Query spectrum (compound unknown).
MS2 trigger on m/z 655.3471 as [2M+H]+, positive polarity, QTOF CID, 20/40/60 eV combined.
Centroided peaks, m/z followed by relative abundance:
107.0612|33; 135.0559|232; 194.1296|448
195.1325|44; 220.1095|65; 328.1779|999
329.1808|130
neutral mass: 327.1695
precursor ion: C34H43N10O4+
fragments: 328.1779 C17H22N5O2+; 194.1296 C10H16N3O+; 135.0559 C7H7N2O+
formula: C17H21N5O2
rdbe: 10
groups: amide, pyrrolidine, pyrazole
smiles: Cc1nnc(C23CCCC2CN(C(=O)c2c[nH]nc2C2CC2)C3)o1
